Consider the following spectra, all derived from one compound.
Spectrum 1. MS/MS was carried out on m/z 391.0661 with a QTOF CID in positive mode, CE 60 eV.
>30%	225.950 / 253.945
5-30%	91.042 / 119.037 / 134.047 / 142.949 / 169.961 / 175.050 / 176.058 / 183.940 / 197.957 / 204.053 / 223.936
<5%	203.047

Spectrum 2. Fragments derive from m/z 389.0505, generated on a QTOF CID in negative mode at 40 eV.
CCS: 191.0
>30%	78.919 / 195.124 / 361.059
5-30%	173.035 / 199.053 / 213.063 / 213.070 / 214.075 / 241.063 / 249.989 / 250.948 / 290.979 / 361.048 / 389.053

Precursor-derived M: 390.0588 from 391.0661 as [M+H]+; 390.0578 from 389.0505 as [M-H]-.
{"formula": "C18H19BrN2O3", "fragments": "from the [M+H]+ precursor, 253.945 C9H5BrNO3+, 225.950 C8H5BrNO2+, 197.957 C7H5BrNO+, 183.940 C6H3BrNO+, 142.949 C5H4Br+", "smiles": "C1CC1C1C(C2CC2)CN1C(=O)c1cc2c(cc1Br)NC(=O)CO2"}
